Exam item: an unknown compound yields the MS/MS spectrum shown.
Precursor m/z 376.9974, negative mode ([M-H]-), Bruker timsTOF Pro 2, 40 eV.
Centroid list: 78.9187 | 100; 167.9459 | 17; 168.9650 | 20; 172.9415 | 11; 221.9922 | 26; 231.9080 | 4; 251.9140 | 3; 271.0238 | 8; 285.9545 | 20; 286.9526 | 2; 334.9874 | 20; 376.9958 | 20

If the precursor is [M-H]-, then M = 376.9974 + 1.0073 = 378.0047 Da.
Allowing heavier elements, C13H16BrFN2O3S fits at -0.6 ppm (RDBE 6).
Going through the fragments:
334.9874 C11H13BrFN2O2S-, loss of ketene (C2H2O)
285.9545 C10H9BrNO2S-, loss of C3H6FNO
172.9415 C6H3BrF-, loss of C7H12N2O3S
78.9187 Br-, loss of C13H15FN2O3S; bromide
Bond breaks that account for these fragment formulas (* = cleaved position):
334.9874 *N1CCC(NS(=O)(=O)c2cc(Br)ccc2F)CC1
172.9415 *c1cc(Br)ccc1F
The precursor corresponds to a C13H16BrFN2O3S species with structure CC(=O)N1CCC(NS(=O)(=O)c2cc(Br)ccc2F)CC1.
